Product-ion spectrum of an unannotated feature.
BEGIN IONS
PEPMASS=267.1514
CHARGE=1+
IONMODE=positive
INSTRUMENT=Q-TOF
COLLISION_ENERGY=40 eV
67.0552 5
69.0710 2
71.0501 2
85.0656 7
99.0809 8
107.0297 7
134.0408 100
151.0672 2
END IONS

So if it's [M+H]+, the molecule itself is 267.1514 - 1.0073 = 266.1441 Da.
Accurate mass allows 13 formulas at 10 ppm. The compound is C14H19FN2O2 (+4.0 ppm, 6 rings plus double bonds).
The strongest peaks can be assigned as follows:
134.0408 C8H5FN+, loss of C6H15NO2
107.0297 C7H4F+, loss of C7H16N2O2
99.0809 C6H11O+, loss of C8H9FN2O
85.0656 C5H9O+, loss of C9H11FN2O
67.0552 C5H7+, loss of C9H13FN2O2
Match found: C14H19FN2O2 / COCC(C)(CCO)NCc1cc(C#N)ccc1F
